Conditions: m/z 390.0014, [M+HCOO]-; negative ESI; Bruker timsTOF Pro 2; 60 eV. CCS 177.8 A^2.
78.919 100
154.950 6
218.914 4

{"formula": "C13H16BrNO3S", "fragments": "154.950 C6H4Br-, 78.919 Br-", "diagnostic_ions": "78.919 = bromide", "rdbe": "6", "smiles": "C(=C)(C)CNC(=O)CCS(=O)(=O)c1cccc(Br)c1"}
